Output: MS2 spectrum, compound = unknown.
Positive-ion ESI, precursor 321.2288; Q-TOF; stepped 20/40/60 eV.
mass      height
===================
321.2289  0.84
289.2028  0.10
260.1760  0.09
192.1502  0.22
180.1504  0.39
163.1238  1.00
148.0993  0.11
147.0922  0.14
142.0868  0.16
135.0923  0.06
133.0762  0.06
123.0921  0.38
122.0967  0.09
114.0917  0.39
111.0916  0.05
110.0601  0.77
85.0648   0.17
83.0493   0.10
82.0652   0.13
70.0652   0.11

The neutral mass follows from [M+H]+ as 321.2288 - 1.0073 = 320.2215 Da.
Mass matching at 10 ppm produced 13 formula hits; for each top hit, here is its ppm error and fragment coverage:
C17H28N4O2 +0.9 ppm, 100%
C15H33N2O3P -4.2 ppm, 33%
C10H25FN10O +5.7 ppm, 69%
C13H24N10 +9.3 ppm, 63%
The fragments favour C17H28N4O2 (+0.9 ppm; RDBE 6).
With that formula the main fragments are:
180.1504 C10H18N3+, loss of C7H11NO2
163.1238 C10H15N2+, loss of C7H14N2O2
123.0921 C7H11N2+, loss of C10H18N2O2
114.0917 C6H12NO+, loss of C11H17N3O
110.0601 C6H8NO+, loss of C11H21N3O
Assign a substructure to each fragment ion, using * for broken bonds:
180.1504 *N1CCCC1c1c(C)nn(C)c1C
163.1238 *CCCC(*)c1c(C)nn(C)c1C
123.0921 *C(*)c1c(C)nn(C)c1C
114.0917 *C1(OC)CCNCC1
The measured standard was 4-methoxy-4-[2-(1,3,5-trimethyl-1H-pyrazol-4-yl)pyrrolidine-1-carbonyl]piperidine (C17H28N4O2), SMILES COC1(C(=O)N2CCCC2c2c(C)nn(C)c2C)CCNCC1.
